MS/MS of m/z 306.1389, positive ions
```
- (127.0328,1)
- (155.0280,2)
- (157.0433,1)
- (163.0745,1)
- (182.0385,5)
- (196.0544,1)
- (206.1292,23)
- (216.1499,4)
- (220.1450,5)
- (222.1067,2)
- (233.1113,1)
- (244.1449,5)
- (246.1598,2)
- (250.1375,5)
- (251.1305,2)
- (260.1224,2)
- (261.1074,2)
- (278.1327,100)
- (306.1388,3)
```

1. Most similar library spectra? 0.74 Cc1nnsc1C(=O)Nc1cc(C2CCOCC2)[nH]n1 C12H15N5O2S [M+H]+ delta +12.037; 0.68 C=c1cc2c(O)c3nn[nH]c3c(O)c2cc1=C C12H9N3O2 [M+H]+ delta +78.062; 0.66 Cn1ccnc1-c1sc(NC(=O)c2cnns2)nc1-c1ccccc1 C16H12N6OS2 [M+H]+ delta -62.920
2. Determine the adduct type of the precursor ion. [M+H]+
3. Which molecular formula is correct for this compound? C14H19N5OS
4. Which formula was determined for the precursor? C14H20N5OS+
5. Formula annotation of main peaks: 206.1292 C11H16N3O+
6. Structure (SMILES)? Cc1nnsc1C(=O)Nc1cc(CC2CCCCC2)n[nH]1
7. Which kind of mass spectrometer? Bruker timsTOF Pro 2
8. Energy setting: 20 eV
9. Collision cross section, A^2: 182.2
